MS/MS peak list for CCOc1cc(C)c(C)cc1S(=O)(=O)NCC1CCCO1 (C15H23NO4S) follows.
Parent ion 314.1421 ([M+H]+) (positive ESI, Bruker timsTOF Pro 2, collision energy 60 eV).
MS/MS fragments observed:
>30%:
77.0387 [C6H5+], 91.0543 [C7H7+], 92.0619 [C7H8+]
5-30%:
79.0543, 93.0695 [C7H9+], 103.0546 [C8H7+], 105.0703 [C8H9+], 107.0495, 108.0570, 119.0497 [C8H7O+], 120.0574 [C8H8O+], 121.0641 [C8H9O+], 123.0267 [C7H7S+], 124.0339 [C7H8S+], 141.0371 [C7H9OS+]
<5%:
84.0809 [C5H10N+], 109.0649, 115.0547 [C9H7+], 123.0802 [C8H11O+], 133.0649 [C9H9O+]
CCS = 171.4
